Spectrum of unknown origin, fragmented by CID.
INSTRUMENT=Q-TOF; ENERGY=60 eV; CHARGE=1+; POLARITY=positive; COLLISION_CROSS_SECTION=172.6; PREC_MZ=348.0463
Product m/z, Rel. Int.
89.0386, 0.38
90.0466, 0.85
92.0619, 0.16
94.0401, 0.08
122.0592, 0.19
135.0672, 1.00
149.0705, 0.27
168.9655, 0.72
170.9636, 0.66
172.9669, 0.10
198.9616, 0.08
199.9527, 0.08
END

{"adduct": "[M+H]+", "neutral_mass": "347.0382", "precursor_ion": "C14H15BrN5O+", "formula": "C14H14BrN5O", "groups": "methoxy; aniline nitrogen; benzene ring; aryl bromide", "smiles": "COc1ccc(Br)cc1CNc1ccc2nnc(C)n2n1"}
